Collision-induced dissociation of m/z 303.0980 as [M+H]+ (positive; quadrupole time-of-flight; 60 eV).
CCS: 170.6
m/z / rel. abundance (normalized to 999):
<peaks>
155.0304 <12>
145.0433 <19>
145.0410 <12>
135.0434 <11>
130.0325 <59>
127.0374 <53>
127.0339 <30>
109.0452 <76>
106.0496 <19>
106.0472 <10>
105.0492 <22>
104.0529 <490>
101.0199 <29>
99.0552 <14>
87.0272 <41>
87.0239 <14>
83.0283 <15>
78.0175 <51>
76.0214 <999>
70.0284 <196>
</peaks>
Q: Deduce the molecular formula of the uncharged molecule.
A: C13H16F2N2O2S
Q: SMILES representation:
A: O=C(NCCOc1ccc(F)c(F)c1)N1CCSCC1
Q: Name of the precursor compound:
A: N-[2-(3,4-difluorophenoxy)ethyl]thiomorpholine-4-carboxamide
